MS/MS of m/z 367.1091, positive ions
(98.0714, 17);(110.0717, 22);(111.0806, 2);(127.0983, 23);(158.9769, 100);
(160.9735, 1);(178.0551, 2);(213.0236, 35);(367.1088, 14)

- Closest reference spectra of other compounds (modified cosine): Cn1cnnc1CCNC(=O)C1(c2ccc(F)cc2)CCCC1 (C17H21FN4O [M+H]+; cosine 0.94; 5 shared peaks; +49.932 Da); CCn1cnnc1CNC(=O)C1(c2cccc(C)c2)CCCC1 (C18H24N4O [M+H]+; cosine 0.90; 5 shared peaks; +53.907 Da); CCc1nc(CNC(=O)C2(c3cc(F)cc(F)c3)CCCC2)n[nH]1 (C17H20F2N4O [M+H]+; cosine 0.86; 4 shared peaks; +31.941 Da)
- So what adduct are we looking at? [M+H]+
- Determine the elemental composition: C17H20Cl2N4O
- Total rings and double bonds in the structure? 9
- Suggested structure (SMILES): Cc1nnc(CNC(=O)C2(c3ccc(Cl)cc3Cl)CCCC2)n1C
- Instrument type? Bruker timsTOF Pro 2
- Collision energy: 40 eV
- CCS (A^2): 185.0
